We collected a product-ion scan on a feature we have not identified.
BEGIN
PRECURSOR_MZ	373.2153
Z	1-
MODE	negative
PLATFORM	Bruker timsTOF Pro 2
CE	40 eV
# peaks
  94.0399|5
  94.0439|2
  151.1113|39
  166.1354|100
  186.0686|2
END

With [M-H]- as the ion type, we get M = 373.2153 + 1.0073 = 374.2226.
42 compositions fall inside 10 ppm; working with C19H27FN6O (-1.2 ppm; RDBE 9).
Sub-formulas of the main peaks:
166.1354 C9H16N3-, loss of C10H10FN3O
94.0399 C4H4N3-, loss of C15H22FN3O
Matched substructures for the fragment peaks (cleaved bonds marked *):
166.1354 *Nc1cc(CCC(C)C)nn1C
94.0399 *Nc1cc(*)nn1C
Solution: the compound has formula C19H27FN6O and SMILES C(Cc1cc(NC(=O)NC2CCN(c3ncccc3F)C2)n(C)n1)C(C)C.
